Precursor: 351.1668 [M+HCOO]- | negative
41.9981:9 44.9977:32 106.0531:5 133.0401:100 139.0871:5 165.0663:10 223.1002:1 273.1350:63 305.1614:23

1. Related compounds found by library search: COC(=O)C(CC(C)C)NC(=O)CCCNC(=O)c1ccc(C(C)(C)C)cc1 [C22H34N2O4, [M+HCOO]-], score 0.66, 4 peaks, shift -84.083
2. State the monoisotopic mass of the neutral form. 306.1692
3. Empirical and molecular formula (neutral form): C15H22N4O3
4. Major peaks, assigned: 273.1350 C14H17N4O2-; 133.0401 C7H5N2O-; 44.9977 CHO2-
5. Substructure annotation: methoxy, secondary amine, urea, carbamate, benzene ring
6. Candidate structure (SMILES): CNC1(CNC(=O)Nc2cccc(NC(=O)OC)c2)CCC1
7. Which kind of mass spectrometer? Orbitrap ID-X
8. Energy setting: stepped or merged NCE 15/20/60
